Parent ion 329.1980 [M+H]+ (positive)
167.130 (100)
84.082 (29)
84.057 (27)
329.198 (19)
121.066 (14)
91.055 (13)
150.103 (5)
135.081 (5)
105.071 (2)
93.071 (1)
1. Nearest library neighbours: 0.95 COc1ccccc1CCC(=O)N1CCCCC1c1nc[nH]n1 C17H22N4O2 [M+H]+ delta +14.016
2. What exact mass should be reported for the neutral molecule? 328.1899
3. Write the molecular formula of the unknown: C18H24N4O2
4. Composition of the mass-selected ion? C18H25N4O2+
5. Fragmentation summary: 167.130 C8H15N4+, 84.082 C5H10N+, 84.057 C3H6N3+
6. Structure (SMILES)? COc1ccccc1CCC(=O)N1CCCCC1c1n[nH]c(C)n1
7. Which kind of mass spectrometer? Bruker timsTOF Pro 2
8. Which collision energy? stepped 20/40/60 eV
9. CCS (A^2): 174.7
